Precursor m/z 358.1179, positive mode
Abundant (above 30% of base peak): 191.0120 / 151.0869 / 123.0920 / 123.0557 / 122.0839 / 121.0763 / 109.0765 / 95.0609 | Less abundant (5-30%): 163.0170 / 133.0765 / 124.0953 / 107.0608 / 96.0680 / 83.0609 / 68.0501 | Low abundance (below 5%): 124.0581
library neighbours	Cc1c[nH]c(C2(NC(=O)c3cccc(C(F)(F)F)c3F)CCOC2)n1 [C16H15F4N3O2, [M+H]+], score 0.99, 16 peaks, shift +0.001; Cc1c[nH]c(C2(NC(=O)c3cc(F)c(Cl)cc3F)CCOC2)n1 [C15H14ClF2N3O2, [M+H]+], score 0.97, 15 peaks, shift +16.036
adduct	[M+H]+
formula	C16H15F4N3O2
fragments	151.0869 C8H11N2O+, 123.0920 C7H11N2+, 123.0557 C6H7N2O+, 121.0763 C7H9N2+, 95.0609 C5H7N2+
smiles	Cc1c[nH]c(C2(NC(=O)c3cc(C(F)(F)F)ccc3F)CCOC2)n1
instrument	Bruker timsTOF Pro 2
collision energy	60 eV
ccs	180.2
